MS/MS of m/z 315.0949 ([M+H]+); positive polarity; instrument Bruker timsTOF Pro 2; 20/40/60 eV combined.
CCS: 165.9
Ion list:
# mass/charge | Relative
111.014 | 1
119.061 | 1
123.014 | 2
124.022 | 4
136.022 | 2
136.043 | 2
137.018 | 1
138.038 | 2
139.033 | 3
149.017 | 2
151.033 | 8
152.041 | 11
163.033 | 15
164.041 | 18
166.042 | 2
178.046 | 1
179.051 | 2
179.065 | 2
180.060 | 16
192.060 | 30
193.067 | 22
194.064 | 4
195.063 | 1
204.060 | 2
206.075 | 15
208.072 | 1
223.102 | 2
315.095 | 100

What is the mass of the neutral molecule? 314.0871. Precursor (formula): C12H19N4O2S2+. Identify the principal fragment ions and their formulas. 192.060 C9H10N3S+; 180.060 C8H10N3S+; 164.041 C8H8N2S+. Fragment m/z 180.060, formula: C8H10N3S+. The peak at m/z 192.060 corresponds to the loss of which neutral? C3H9NO2S. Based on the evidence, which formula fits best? C12H18N4O2S2. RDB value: 6. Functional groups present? aniline nitrogen; sulfonamide; thiophene; pyrimidine. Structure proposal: CCS(=O)(=O)NCCNc1nc(C)nc2scc(C)c12.
